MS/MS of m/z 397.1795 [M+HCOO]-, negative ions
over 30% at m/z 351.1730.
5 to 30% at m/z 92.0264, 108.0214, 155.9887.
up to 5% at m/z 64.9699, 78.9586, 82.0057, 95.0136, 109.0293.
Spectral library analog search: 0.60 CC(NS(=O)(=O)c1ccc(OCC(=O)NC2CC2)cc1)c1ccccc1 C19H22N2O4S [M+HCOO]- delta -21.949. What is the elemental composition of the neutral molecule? C18H28N2O3S. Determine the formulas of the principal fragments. 351.1730 C18H27N2O3S-, 155.9887 C6H4O3S-, 92.0264 C6H4O-. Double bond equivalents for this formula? 6. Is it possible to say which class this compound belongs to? Benzene and substituted derivatives / Benzenesulfonamides. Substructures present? phenol; tertiary amine; sulfonamide; benzene ring; piperidine; pyrrolidine. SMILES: CC1CCN(CCC2CCCN2S(=O)(=O)c2cccc(O)c2)CC1. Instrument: Orbitrap ID-X. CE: merged NCE 15/20/60.
